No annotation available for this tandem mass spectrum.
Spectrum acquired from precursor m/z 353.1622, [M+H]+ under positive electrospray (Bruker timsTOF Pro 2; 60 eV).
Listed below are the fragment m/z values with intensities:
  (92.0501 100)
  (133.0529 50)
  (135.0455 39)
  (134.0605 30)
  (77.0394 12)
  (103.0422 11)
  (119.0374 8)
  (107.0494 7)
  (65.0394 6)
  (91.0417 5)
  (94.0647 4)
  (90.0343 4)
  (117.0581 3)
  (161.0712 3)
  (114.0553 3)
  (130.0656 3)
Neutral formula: C19H20N4O3. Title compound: 3-[({1-[5-(4-methoxyphenyl)-1,3,4-oxadiazol-2-yl]pyrrolidin-3-yl}oxy)methyl]pyridine. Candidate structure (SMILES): COc1ccc(-c2nnc(N3CCC(OCc4cccnc4)C3)o2)cc1.
